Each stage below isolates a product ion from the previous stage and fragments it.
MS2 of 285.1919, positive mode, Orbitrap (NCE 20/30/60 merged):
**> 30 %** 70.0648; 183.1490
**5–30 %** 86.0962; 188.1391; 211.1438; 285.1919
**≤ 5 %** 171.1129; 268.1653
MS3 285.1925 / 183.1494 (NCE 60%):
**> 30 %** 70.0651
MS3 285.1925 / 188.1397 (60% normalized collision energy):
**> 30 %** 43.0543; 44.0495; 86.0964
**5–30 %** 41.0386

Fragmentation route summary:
C13H25N4O3+, minus C3H6N2O2 gives C10H19N2O+
C13H25N4O3+, minus C5H7NO gives C8H18N3O2+
1. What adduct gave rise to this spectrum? [M+H]+
2. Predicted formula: C13H24N4O3
3. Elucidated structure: CC(C)CC(NC(=O)C1CCCN1)C(=O)NCC(N)=O
4. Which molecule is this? Melanostatin
5. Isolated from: Streptomyces clavifer
